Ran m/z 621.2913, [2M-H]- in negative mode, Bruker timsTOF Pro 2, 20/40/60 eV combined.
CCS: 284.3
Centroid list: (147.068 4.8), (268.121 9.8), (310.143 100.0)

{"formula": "C15H17N7O", "precursor_ion": "C30H33N14O2-", "fragments": "310.143 C15H16N7O-; 268.121 C14H14N5O-; 147.068 C7H7N4-", "smiles": "C1C(c2cc(O)nc(N)n2)CCN1c1cc(C#N)nc(CC)n1", "name": "6-[3-(2-amino-6-hydroxypyrimidin-4-yl)pyrrolidin-1-yl]-2-ethylpyrimidine-4-carbonitrile"}
